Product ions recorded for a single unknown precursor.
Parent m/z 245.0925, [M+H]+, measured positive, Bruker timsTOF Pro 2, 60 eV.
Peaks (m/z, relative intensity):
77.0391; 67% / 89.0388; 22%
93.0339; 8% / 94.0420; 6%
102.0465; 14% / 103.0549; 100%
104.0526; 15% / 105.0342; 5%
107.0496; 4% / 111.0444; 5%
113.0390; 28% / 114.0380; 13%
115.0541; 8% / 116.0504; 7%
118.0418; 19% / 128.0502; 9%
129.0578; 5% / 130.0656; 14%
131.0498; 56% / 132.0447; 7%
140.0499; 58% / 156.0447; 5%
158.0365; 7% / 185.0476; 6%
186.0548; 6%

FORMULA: C13H12N2O3
SMILES: CNC(=O)c1cc(Oc2cccc(O)c2)ccn1
